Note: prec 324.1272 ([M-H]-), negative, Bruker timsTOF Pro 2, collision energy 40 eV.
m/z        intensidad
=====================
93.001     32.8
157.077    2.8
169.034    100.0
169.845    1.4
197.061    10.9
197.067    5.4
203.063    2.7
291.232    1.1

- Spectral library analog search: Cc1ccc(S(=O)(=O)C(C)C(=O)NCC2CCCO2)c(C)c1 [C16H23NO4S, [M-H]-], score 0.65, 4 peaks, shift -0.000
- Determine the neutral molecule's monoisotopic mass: 325.1348
- Best-fit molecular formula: C16H23NO4S
- Which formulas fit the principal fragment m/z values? 169.034 C8H9O2S-; 93.001 C2H5O2S-
- Any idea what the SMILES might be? Cc1ccc(S(=O)(=O)C(C)C(=O)NCC2CCCO2)cc1C
- Name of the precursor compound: 2-(3,4-dimethylbenzenesulfonyl)-N-[(oxolan-2-yl)methyl]propanamide
